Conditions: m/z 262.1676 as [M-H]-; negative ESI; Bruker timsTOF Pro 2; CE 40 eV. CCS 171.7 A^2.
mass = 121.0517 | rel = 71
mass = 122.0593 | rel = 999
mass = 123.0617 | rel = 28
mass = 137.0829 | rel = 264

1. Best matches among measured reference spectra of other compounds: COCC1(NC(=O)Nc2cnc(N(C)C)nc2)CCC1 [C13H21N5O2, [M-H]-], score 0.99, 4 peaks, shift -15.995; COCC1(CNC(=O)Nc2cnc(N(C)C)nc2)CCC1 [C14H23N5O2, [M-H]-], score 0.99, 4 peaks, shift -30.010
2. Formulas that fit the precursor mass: C13H21N5O (+1.0 ppm), C13H29NS2 (+2.8 ppm), C12H25NO5 (+6.1 ppm); 6 CHNOPSFCl formulas within 10 ppm
3. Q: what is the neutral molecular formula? C13H21N5O
4. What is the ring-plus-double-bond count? 6
5. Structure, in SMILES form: CC(NC(=O)Nc1cnc(N(C)C)nc1)C1CCC1
